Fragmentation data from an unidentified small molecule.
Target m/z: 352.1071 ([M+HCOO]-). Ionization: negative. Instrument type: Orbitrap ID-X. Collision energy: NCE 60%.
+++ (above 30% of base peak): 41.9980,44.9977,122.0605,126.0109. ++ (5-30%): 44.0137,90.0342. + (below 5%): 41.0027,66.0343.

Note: [M+HCOO]- assumed; M = 352.1071 - 44.9982 = 307.1089 Da.
Taking C15H18ClN3O2 from the 20 candidates at 5 ppm (+0.5 ppm error, RDBE 8).
Working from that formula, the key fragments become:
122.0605 C7H8NO-, loss of C9H11ClN2O3
90.0342 C6H4N-, loss of C10H15ClN2O4
66.0343 C4H4N-, loss of C12H15ClN2O4
44.0137 CH2NO-, loss of C15H17ClN2O3
41.9980 CNO-, loss of C15H19ClN2O3; cyanate
Annotated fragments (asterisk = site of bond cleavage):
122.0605 *CC(O)c1cccn1C
90.0342 *Nc1ccccc1*
66.0343 *c1cccn1*
Taken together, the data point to Cn1cccc1C(O)CCNC(=O)Nc1ccccc1Cl (C15H18ClN3O2).
